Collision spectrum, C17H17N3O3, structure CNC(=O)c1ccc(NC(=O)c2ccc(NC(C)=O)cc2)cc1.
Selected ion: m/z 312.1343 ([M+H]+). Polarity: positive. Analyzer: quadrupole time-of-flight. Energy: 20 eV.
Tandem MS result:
faint (<5%) | 121.030
moderate (5-30%) | 120.046 [C7H6NO+], 162.055 [C9H8NO2+], 270.124
intense (>30%) | 281.093 [C16H13N2O3+]
